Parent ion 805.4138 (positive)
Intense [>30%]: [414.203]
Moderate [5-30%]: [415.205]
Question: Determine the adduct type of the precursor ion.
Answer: [2M+Na]+
Question: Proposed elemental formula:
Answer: C21H25N7O
Question: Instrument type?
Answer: Bruker timsTOF Pro 2
Question: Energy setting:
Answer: 60 eV
Question: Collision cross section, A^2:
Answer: 279.8
